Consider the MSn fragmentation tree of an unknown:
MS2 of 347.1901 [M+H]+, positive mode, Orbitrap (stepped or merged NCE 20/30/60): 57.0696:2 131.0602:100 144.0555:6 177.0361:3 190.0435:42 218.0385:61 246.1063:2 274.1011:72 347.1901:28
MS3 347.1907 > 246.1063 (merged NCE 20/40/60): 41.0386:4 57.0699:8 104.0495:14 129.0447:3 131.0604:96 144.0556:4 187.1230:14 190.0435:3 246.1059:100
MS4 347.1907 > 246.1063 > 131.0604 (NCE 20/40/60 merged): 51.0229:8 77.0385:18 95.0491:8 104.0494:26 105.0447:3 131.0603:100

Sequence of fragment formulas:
C18H27N4OS+ -(C5H11NO)-> C13H16N3S+ -(C5H9NS)-> C8H7N2+
Q: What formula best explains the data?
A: C18H26N4OS
Q: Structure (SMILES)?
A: CCCCNc1nc(SCC(=O)NC(C)CC)nc2ccccc12
